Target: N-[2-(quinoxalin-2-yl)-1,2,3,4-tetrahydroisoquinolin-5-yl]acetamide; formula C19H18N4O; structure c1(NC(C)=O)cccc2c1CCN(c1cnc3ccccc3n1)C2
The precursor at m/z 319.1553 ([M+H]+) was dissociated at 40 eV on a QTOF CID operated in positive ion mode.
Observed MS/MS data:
132.0814 1.000
158.0721 0.583
120.0818 0.197
131.0609 0.140
129.0453 0.130
117.0580 0.095
146.0718 0.073
130.0658 0.057
174.0923 0.047
115.0552 0.045
189.1030 0.045
CCS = 170.1
